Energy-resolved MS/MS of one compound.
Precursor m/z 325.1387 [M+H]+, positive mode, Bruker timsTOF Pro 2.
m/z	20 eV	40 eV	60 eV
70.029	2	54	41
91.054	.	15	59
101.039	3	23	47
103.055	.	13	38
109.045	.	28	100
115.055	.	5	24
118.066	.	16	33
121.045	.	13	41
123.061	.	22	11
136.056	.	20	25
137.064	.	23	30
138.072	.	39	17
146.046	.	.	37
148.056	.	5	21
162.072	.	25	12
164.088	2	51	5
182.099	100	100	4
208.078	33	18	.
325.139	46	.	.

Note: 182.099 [C10H13FNO+] is the top peak at low CE, replaced by 109.045 [C7H6F+] once the energy is high.
Formula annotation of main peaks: 208.078 C11H11FNO2+; 182.099 C10H13FNO+; 164.088 C10H11FN+; 162.072 C10H9FN+; 148.056 C9H7FN+; 138.072 C8H9FN+; 136.056 C8H7FN+; 123.061 C8H8F+. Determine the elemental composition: C16H21FN2O2S. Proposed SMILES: O=C(NC1CCSCC1)N1CCOC(c2ccccc2F)C1.
